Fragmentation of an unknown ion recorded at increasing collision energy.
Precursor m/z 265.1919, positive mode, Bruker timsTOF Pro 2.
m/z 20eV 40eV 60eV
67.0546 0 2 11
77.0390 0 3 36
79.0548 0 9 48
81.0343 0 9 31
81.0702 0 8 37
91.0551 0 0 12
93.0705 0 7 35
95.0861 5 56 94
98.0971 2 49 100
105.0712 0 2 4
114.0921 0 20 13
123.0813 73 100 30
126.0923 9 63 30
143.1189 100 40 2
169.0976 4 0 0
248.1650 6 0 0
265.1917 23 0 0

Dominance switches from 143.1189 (C7H15N2O+) to 98.0971 (C6H12N+) across the collision energy range.
Question: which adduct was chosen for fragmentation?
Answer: [M+H]+
Question: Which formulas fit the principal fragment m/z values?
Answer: 143.1189 C7H15N2O+, 126.0923 C7H12NO+, 123.0813 C8H11O+, 114.0921 C6H12NO+, 98.0971 C6H12N+, 95.0861 C7H11+, 93.0705 C7H9+, 91.0551 C7H7+
Question: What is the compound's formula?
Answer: C15H24N2O2
Question: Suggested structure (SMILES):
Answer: CC1CCC(C(N)=O)CN1C(=O)C=C1CCCCC1
